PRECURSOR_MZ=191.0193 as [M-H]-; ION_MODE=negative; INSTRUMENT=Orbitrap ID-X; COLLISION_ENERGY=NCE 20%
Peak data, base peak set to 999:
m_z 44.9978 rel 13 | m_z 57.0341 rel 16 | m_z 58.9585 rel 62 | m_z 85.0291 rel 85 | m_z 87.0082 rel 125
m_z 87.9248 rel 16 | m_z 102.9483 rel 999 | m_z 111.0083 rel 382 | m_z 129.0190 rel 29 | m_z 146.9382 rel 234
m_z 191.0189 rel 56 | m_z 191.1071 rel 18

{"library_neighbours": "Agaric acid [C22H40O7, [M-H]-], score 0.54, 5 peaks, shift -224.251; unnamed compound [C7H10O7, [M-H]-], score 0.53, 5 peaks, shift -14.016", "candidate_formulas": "C7H7ClF2N2 (0.0 ppm), C6H8O7 (-2.2 ppm), C5H3F3N4O (+3.5 ppm), C7H9FO3S (+4.9 ppm)", "formula": "C6H8O7"}
